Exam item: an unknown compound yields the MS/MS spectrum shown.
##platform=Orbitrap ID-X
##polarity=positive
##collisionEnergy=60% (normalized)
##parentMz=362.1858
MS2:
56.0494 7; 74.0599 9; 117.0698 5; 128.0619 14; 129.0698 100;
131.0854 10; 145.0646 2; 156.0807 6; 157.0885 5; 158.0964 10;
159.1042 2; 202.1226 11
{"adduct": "[M+H]+", "fragments": "202.1226 C13H16NO+, 129.0698 C10H9+, 128.0619 C10H8+", "formula": "C22H23N3O2", "rdbe": "13", "smiles": "Cc1ccccc1-c1noc(CN2CCOC3(CCc4ccccc43)C2)n1", "name": "4'-{[3-(2-methylphenyl)-1,2,4-oxadiazol-5-yl]methyl}-2,3-dihydrospiro[indene-1,2'-morpholine]"}
